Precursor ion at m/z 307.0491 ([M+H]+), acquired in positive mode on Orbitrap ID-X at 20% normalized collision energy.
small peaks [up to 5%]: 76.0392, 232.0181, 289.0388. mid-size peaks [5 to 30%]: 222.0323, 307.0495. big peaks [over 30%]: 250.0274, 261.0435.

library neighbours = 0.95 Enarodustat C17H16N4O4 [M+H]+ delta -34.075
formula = C14H11ClN2O4
smiles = O=C(O)CNC(=O)c1ncc(-c2cccc(Cl)c2)cc1O
name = Vadadustat
